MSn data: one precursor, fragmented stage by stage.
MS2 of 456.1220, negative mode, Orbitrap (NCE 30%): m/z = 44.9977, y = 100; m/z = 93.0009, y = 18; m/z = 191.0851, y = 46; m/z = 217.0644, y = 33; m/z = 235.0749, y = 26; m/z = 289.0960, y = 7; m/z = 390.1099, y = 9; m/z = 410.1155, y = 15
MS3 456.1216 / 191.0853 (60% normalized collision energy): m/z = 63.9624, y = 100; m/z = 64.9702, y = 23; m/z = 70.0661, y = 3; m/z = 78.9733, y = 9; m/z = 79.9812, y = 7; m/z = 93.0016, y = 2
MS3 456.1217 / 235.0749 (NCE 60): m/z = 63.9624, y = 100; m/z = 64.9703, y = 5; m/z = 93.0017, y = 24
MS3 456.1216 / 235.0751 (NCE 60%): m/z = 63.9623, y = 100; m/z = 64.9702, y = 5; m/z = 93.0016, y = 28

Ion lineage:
C17H22F4N3O5S-, minus C10H7F4NO3 gives C7H15N2O2S-
Precursor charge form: [M+HCOO]-. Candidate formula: C16H21F4N3O3S. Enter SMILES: CCS(=O)(=O)N1CCC(NC(=O)NCc2ccc(F)cc2C(F)(F)F)CC1.
